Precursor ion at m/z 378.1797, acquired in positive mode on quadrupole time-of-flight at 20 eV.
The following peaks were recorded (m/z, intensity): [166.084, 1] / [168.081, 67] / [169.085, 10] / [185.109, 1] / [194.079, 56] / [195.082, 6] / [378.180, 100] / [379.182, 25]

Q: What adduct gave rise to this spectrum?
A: [M+H]+
Q: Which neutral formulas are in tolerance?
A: C20H22F3N3O (+2.5 ppm), C10H20F5N9O (+3.5 ppm), C11H29Cl2N7O3 (+4.1 ppm), C13H28FNO10 (+7.2 ppm), C12H24FN9O2S (-8.9 ppm); 70 CHNOPSFCl formulas within 10 ppm
Q: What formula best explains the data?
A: C20H22F3N3O
Q: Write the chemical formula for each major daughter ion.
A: 194.079 C8H11F3NO+
Q: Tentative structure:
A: O=C(NC(c1ccccc1)c1ccccn1)C1CCN(CC(F)(F)F)CC1
